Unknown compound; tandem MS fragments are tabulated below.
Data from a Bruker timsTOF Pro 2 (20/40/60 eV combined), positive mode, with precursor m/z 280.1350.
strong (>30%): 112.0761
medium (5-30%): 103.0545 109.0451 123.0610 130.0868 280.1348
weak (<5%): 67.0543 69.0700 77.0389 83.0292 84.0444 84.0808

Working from [M+H]+: M = 280.1350 - 1.0073 = 279.1277 Da.
Entry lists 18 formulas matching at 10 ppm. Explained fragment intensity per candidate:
C15H18FNO3 +2.3 ppm, 100%
C9H19FN5O2P +6.0 ppm, 94%
C8H15F2N7O2 +7.9 ppm, 94%
The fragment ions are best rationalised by C15H18FNO3 (delta +2.3 ppm, RDBE 7).
The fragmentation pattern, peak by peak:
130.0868 C6H12NO2+, loss of C9H7FO
123.0610 C8H8F+, loss of C7H11NO3
112.0761 C6H10NO+, loss of C9H9FO2
109.0451 C7H6F+, loss of C8H13NO3; fluorobenzyl
103.0545 C8H7+, loss of C7H12FNO3
77.0389 C6H5+, loss of C9H14FNO3; phenyl
69.0700 C5H9+, loss of C10H10FNO3
The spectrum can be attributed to 3-[3-(4-fluorophenyl)propanamido]cyclopentane-1-carboxylic acid, C15H18FNO3, O=C(CCc1ccc(F)cc1)NC1CCC(C(=O)O)C1.
